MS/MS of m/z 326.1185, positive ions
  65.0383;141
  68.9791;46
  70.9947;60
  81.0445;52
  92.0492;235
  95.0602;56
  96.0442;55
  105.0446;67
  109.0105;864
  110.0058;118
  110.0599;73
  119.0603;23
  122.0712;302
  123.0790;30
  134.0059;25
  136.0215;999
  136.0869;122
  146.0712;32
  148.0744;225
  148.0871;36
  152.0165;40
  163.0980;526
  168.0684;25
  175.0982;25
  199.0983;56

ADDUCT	[M+H]+
CANDIDATE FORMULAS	C15H15N7S (+0.8 ppm), C14H16F5NO2 (+3.4 ppm), C12H13F2N7O2 (+4.1 ppm); 29 CHNOPSFCl formulas within 5 ppm
FORMULA	C15H15N7S
RDBE	12
GROUPS	thiophene; pyrazole; pyrimidine
SMILES	Cc1cc(NCc2cn(-c3cccs3)nn2)n2nc(C)cc2n1
INSTRUMENT	Orbitrap ID-X
COLLISION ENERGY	60% (normalized)
